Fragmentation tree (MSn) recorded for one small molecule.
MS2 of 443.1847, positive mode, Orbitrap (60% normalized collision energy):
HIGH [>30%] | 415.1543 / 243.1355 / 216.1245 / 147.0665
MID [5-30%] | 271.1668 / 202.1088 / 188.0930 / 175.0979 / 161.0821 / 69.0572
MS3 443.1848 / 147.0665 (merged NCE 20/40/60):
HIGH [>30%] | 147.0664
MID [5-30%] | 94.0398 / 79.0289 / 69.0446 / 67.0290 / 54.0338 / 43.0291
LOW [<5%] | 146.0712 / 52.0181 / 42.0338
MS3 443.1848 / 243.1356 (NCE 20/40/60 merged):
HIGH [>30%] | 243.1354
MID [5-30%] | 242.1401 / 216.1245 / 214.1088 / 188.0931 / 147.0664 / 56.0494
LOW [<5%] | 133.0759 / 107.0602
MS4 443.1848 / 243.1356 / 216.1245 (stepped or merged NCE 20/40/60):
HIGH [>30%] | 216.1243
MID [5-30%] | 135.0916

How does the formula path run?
C21H27N6O3S+, minus C14H20N2O3S gives C7H7N4+
C21H27N6O3S+, minus C9H12O3S gives C12H15N6+, minus CHN gives C11H14N5+
Adduct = [M+H]+
Formula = C21H26N6O3S
Smiles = COc1ccccc1S(=O)(=O)N1CCCN(c2ccc3nnc(C4CCC4)n3n2)CC1
